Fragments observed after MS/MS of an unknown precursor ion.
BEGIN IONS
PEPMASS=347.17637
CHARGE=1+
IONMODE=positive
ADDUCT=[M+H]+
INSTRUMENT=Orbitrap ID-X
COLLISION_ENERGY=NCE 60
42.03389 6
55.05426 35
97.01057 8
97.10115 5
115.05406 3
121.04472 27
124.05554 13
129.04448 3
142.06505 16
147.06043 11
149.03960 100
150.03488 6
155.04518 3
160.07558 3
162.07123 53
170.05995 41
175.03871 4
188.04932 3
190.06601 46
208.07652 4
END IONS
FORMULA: C19H23FN2O3
SMILES: CC1=C(C(=O)OCC2CCCCC2)C(c2ccccc2F)NC(=O)N1
